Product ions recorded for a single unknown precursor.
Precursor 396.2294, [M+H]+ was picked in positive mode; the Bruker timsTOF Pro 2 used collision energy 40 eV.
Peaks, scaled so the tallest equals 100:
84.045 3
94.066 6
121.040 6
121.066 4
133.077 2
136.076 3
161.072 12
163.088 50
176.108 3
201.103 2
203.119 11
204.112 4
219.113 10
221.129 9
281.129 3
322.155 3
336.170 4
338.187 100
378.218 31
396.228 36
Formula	C23H29N3O3
Groups	amide, aniline nitrogen, benzene ring, pyridine, morpholine
Smiles	CC1CN(c2ccc(C(=O)N3CC(C)OC(c4ccccc4)C3)cn2)CC(C)O1
Name	4-[6-(2,6-dimethylmorpholin-4-yl)pyridine-3-carbonyl]-2-methyl-6-phenylmorpholine
